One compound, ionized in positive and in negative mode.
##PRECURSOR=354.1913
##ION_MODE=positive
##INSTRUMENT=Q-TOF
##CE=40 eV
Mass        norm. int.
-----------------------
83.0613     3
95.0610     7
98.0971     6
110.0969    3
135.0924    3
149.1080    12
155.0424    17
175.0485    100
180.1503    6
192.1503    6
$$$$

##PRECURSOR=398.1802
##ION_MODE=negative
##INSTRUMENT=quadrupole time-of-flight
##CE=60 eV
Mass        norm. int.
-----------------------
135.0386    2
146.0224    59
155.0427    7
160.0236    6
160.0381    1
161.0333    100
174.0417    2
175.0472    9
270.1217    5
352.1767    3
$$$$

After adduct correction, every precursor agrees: 353.1840 from 354.1913 as [M+H]+; 353.1820 from 398.1802 as [M+HCOO]-.
Which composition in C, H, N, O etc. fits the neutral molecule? C17H22F3N5
Assigned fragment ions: from the [M+HCOO]- precursor, 270.1217 C13H15F3N3-; 175.0472 C7H6F3N2-; 161.0333 C6H4F3N2-; 155.0427 C7H5F2N2-; 146.0224 C6H3F3N-
Molecular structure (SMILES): n1ccc(NCC2CCCN(C)C2c2ccnn2C)cc1C(F)(F)F
Annotated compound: N-{[(2R,3S)-1-methyl-2-(1-methyl-1H-pyrazol-5-yl)piperidin-3-yl]methyl}-2-(trifluoromethyl)pyridin-4-amine
